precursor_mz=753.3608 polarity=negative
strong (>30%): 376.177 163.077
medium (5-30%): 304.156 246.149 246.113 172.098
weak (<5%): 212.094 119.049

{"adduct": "[2M-H]-", "formula": "C20H27NO6", "fragments": "376.177 C20H26NO6-, 304.156 C17H22NO4-, 246.113 C14H16NO3-, 172.098 C8H14NO3-, 163.077 C10H11O2-", "smiles": "CC1(C)Cc2cccc(OCC(=O)N(CCC(=O)O)C3CCOCC3)c2O1", "name": "3-{2-[(2,2-dimethyl-2,3-dihydro-1-benzofuran-7-yl)oxy]-N-(oxan-4-yl)acetamido}propanoic acid", "instrument": "Bruker timsTOF Pro 2", "collision_energy": "20/40/60 eV combined", "ccs": "273.4"}
